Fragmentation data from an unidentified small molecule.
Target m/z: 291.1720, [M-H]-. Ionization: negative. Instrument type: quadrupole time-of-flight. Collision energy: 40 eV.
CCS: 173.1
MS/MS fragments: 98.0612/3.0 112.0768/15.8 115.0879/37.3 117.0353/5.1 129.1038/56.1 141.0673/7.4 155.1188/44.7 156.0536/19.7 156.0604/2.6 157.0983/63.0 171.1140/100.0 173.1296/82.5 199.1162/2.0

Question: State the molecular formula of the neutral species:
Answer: C16H24N2O3
Question: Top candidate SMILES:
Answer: CCCC(NC(=O)Cc1ccccc1)C(=O)NCC(C)O
